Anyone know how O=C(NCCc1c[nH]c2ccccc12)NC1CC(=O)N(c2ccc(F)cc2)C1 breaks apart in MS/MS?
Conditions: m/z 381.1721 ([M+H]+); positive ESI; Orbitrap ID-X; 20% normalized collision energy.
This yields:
178.066 / 1000 C10H9FNO+
187.087 / 855 C11H11N2O+
195.093 / 724 C10H12FN2O+
144.081 / 542 C10H10N+
204.113 / 264 C11H14N3O+
381.172 / 221 C21H22FN4O2+
161.107 / 51 C10H13N2+
